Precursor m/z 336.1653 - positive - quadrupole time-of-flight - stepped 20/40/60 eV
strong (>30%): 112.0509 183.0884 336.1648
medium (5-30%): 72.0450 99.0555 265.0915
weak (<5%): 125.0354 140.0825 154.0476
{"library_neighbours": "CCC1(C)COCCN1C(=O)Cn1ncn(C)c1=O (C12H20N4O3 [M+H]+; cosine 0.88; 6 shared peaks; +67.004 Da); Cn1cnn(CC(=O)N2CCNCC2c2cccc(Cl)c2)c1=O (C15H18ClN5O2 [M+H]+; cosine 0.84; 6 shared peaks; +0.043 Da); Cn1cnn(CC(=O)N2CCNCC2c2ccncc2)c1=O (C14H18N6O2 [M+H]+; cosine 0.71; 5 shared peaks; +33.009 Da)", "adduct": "[M+H]+", "formula": "C13H20F3N5O2", "precursor_ion": "C13H21F3N5O2+", "fragments": "265.0915 C9H12F3N4O2+; 183.0884 C7H11N4O2+; 112.0509 C4H6N3O+; 72.0450 C3H6NO+", "rdbe": "5", "smiles": "Cn1cnn(CC(=O)N2CCN(CC(F)(F)F)CC2(C)C)c1=O"}
